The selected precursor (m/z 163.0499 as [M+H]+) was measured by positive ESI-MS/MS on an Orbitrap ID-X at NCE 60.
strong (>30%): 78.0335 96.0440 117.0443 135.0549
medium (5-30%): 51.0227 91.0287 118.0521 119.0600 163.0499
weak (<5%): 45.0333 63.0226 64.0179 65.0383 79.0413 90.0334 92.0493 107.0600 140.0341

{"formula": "C8H6N2O2", "neutral_losses": "CO (carbon monoxide) to 135.0549, CO2 (carbon dioxide) to 119.0600, CH2O2 (formic acid (or H2O + CO)) to 117.0443", "rdbe": "7", "smiles": "C(=O)(O)c1ccc2nccn2c1"}
